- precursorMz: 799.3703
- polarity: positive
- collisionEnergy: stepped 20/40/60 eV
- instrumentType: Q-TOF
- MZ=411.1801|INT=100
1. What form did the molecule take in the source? [2M+Na]+
2. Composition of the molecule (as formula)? C23H24N4O2
3. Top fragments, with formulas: 411.1801 C23H24N4NaO2+
